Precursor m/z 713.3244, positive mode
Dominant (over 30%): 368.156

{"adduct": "[2M+Na]+", "formula": "C16H22F3N3O2", "instrument": "Bruker timsTOF Pro 2", "collision_energy": "20 eV", "ccs": "244.4"}
